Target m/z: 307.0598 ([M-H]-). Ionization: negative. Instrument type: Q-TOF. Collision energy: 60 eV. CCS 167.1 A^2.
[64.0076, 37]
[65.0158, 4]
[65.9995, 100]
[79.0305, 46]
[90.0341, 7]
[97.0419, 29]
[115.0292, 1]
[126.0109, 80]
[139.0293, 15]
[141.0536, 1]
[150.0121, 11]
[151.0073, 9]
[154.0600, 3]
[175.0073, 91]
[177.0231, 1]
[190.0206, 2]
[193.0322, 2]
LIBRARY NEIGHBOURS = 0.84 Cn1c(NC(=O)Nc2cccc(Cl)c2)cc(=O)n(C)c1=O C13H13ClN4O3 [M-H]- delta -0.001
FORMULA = C13H13ClN4O3
SMILES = Cn1c(N)c(C(=O)Nc2cccc(Cl)c2)c(=O)n(C)c1=O
